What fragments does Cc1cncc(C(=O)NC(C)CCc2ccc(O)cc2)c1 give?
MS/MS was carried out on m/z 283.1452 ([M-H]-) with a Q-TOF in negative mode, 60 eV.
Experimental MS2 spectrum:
Dominant: m/z 93.0336 119.0505
Intermediate: m/z 92.0492 121.0669
Minor: m/z 106.0402
CCS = 167.2
